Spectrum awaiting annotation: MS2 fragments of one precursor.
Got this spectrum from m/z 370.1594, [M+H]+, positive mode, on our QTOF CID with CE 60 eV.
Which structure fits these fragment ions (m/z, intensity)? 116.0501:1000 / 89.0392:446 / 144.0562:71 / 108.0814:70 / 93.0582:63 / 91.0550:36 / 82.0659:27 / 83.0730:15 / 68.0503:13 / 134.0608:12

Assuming [M+H]+, subtracting the adduct gives 370.1594 - 1.0073 = 369.1521 Da for the neutral.
Q: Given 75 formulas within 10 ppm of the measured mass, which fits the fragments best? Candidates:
C13H23N9S2 +0.9 ppm, 100%
C20H23N3O2S +2.8 ppm, 100%
C12H19N9O5 +3.3 ppm, 100%
Both C20H23N3O2S and C13H23N9S2 annotate the same product ions, yet the formula is C20H23N3O2S (+2.8 ppm, RDBE 11).
Diagnostic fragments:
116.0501 C8H6N+, loss of C12H18N2O2S
108.0814 C7H10N+, loss of C13H14N2O2S
93.0582 C6H7N+, loss of C14H17N2O2S
91.0550 C7H7+, loss of C13H17N3O2S
89.0392 C7H5+, loss of C13H19N3O2S
Conclusion: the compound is Cc1cccc(NC2CCN(S(=O)(=O)c3ccc(C#N)c(C)c3)CC2)c1, formula C20H23N3O2S.
Alternative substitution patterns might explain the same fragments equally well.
